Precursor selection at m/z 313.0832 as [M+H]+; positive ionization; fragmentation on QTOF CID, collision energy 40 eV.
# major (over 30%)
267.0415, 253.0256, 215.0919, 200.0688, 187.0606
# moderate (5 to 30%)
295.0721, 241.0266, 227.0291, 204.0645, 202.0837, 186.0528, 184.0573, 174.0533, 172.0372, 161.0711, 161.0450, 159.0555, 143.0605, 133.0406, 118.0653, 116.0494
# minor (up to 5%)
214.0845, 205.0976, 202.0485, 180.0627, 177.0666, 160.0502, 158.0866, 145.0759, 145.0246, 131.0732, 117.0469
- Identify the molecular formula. C11H15F3N2O3S
- Note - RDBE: 4
- Inferred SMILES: CCN(CCO)c1ccc(S(N)(=O)=O)c(C(F)(F)F)c1
